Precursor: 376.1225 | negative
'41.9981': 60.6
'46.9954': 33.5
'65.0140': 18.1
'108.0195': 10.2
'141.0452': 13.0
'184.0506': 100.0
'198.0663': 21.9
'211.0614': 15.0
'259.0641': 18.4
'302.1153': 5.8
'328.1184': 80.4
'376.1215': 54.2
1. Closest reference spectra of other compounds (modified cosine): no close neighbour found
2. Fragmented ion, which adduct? [M-H]-
3. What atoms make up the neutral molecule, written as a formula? C20H19N5OS
4. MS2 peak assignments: 328.1184 C19H14N5O-, 141.0452 C9H5N2-, 46.9954 CH3S-
5. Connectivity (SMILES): CSc1nn(Cc2ccccc2)c(N)c1-c1nc(-c2cccc(C)c2)no1
6. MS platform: Orbitrap ID-X, MSn scans merged into one pseudo-MS2
7. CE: NCE 20/30/40/60 merged
